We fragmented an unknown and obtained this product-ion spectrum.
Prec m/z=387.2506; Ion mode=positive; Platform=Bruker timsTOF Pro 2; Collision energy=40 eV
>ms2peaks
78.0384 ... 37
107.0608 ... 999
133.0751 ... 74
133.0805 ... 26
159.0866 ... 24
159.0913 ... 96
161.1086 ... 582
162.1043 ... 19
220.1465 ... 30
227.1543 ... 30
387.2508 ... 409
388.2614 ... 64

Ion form [M+H]+; neutral M computed as 387.2506 - 1.0073 = 386.2433.
Accurate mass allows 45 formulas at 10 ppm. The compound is C20H30N6O2 (+0.8 ppm, 9 rings plus double bonds).
Explaining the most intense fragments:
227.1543 C15H19N2+, loss of C5H12N4O2
161.1086 C10H13N2+, loss of C10H18N4O2
159.0913 C10H11N2+, loss of C10H20N4O2
133.0751 C8H9N2+, loss of C12H22N4O2
107.0608 C6H7N2+, loss of C14H24N4O2
Explained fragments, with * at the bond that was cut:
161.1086 *C1CCN(c2ccccn2)CC1
159.0913 *C1CCN(c2ccccn2)CC1
Pretty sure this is C12CN(C(=O)CN(C)C)CCC1N(C1CCN(c3ccccn3)CC1)C(=O)N2 - formula checks out as C20H30N6O2.
Isomers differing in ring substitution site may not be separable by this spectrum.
